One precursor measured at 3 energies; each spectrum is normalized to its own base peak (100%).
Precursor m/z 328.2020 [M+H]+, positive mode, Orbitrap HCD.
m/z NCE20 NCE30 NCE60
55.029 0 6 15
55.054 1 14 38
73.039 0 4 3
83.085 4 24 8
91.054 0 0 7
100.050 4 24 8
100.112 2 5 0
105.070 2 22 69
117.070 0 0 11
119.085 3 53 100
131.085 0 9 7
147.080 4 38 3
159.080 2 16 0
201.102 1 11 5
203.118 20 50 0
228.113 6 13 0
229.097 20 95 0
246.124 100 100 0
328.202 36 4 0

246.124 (C13H16N3O2+) dominates at low energy and 119.085 (C9H11+) at high energy.
- Annotated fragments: 246.124 C13H16N3O2+; 229.097 C13H13N2O2+; 228.113 C13H14N3O+; 203.118 C12H15N2O+; 201.102 C12H13N2O+; 119.085 C9H11+; 117.070 C9H9+; 105.070 C8H9+
- Chemical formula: C19H25N3O2
- Structure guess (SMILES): Cc1cccc(CCc2nc(CC(=O)NC3CCCCC3)no2)c1
- Identify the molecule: N-cyclohexyl-2-{5-[2-(3-methylphenyl)ethyl]-1,2,4-oxadiazol-3-yl}acetamide
